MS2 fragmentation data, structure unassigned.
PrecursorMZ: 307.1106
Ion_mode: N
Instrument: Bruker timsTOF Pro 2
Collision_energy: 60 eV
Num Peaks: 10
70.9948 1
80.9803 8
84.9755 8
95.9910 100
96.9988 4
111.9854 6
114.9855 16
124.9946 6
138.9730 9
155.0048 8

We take [M-H]-, so the intact neutral weighs 307.1106 + 1.0073 = 308.1179 Da.
Candidates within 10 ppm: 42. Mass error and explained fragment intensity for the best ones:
C8H17FN8O2S -0.1 ppm, 100%
C9H21N6O2PS -1.8 ppm, 100%
C10H21ClN6OS -2.4 ppm, 100%
C15H20N2O3S -5.2 ppm, 100%
C10H20N4O5S +7.9 ppm, 100%
Tied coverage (C15H20N2O3S / C10H20N4O5S). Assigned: C15H20N2O3S | -5.2 ppm | RDBE 7
Diagnostic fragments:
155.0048 C6H5NO2S-, loss of C9H14NO
138.9730 C5HNO2S-, loss of C10H18NO
124.9946 C5H3NOS-, loss of C10H16NO2
95.9910 C4H2NS-, loss of C11H17NO3
80.9803 C4HS-, loss of C11H18N2O3
Rough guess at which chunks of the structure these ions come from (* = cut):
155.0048 *Nc1cc(C(=O)OC)cs1
138.9730 *Nc1cc(C(=O)O*)cs1
95.9910 *Nc1cc(*)cs1
80.9803 *c1csc(*)c1
So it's COC(=O)c1csc(NC(=O)N2CCCC2C2CCC2)c1, which fits C15H20N2O3S.
